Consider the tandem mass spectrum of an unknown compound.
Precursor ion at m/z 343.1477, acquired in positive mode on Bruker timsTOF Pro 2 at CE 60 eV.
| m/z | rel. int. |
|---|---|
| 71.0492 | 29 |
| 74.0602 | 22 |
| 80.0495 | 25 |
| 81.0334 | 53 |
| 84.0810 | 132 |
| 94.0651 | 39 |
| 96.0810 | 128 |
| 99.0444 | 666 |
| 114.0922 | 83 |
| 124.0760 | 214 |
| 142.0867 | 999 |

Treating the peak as [M+H]+ leaves a neutral of 343.1477 - 1.0073 = 342.1404 Da.
65 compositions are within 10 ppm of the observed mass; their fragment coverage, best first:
C13H21F3N2O5 +0.5 ppm, 100%
C19H22N2O2S +0.7 ppm, 100%
C11H18N8O5 +1.2 ppm, 100%
C16H20F2N2O4 +3.8 ppm, 100%
C15H22N2O7 -6.7 ppm, 100%
Fragment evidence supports C16H20F2N2O4 and C11H18N8O5 equally; accepted formula C16H20F2N2O4 at +3.8 ppm with RDBE 7.
With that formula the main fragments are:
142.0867 C7H12NO2+, loss of C9H9F2NO2
124.0760 C7H10NO+, loss of C9H11F2NO3
114.0922 C6H12NO+, loss of C10H9F2NO3
99.0444 C5H7O2+, loss of C11H14F2N2O2
96.0810 C6H10N+, loss of C10H11F2NO4
94.0651 C6H8N+, loss of C10H13F2NO4
84.0810 C5H10N+, loss of C11H11F2NO4; tetrahydropyridinium (piperidine type)
81.0334 C5H5O+, loss of C11H16F2N2O3
Fragment-to-structure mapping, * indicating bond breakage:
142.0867 *CN1CCCC(C(=O)O)C1
114.0922 *C(=O)C1CCCN(*)C1
96.0810 *CN1CCCC(*)C1
94.0651 *CN1CCCC(*)C1
Formula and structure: C16H20F2N2O4; Cc1ccc(OC(F)F)c(NC(=O)CN2CCCC(C(=O)O)C2)c1
